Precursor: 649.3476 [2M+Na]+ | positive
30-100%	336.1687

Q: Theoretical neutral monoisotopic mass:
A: 313.1790
Q: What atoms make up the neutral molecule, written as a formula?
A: C18H23N3O2
Q: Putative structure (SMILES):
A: COC1CC(CN(C)C(=O)c2nccc3ccccc23)N(C)C1
Q: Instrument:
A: Bruker timsTOF Pro 2
Q: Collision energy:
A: 60 eV
Q: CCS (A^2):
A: 243.2
